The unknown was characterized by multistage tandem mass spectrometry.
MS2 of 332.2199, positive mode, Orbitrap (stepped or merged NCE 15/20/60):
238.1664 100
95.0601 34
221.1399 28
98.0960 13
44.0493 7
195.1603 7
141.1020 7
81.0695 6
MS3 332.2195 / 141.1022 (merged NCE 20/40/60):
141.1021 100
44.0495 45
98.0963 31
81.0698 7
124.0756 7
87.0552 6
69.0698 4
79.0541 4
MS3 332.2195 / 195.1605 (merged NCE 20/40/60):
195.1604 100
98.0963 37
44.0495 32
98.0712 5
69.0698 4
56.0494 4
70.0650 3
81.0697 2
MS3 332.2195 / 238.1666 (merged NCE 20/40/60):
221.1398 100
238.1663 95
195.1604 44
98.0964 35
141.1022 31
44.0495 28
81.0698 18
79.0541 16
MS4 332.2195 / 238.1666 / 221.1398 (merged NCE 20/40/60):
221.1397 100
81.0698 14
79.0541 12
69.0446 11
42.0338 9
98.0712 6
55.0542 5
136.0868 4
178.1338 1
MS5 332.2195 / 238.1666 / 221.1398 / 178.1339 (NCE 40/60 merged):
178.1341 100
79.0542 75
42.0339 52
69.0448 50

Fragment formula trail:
C16H26N7O+, minus C9H13N5 gives C7H13N2O+
C16H26N7O+, minus C6H7N3O gives C10H19N4+
C16H26N7O+, minus C5H6N2 gives C11H20N5O+, minus H3N gives C11H17N4O+, minus CHNO gives C10H16N3+
1. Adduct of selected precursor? [M+H]+
2. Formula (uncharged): C16H25N7O
3. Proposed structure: Cc1nc(C)n(CC2CCCN(C(=O)NC(C)c3cn[nH]c3)C2)n1
